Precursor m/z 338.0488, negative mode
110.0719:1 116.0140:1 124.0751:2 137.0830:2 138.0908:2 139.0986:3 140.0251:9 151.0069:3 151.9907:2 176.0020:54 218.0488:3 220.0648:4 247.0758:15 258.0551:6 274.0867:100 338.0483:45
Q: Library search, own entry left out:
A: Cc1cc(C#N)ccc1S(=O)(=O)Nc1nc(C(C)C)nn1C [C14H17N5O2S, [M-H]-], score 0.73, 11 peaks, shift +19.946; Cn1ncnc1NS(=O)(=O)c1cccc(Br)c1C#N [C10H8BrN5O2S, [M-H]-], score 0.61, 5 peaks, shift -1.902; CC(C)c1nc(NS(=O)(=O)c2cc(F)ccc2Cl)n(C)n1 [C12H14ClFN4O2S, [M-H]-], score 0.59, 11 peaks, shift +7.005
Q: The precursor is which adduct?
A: [M-H]-
Q: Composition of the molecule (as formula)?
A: C13H14ClN5O2S
Q: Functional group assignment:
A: nitrile, sulfonamide, benzene ring, aryl chloride
Q: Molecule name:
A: 3-chloro-2-cyano-N-[1-methyl-3-(propan-2-yl)-1H-1,2,4-triazol-5-yl]benzene-1-sulfonamide
Q: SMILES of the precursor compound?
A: CC(C)c1nc(NS(=O)(=O)c2cccc(Cl)c2C#N)n(C)n1
Q: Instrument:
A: Bruker timsTOF Pro 2
Q: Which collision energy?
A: 20/40/60 eV combined
Q: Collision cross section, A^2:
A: 173.3
